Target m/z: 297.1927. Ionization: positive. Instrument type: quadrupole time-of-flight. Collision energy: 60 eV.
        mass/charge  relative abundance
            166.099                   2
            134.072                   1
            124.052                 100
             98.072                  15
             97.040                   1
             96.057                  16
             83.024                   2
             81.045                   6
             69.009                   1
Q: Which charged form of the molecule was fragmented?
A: [M+H]+
Q: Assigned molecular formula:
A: C14H24N4O3
Q: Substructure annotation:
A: ester, urea, pyrazole
Q: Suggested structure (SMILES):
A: Cc1cc(NC(=O)NCCC(=O)OC(C)C)nn1C(C)C
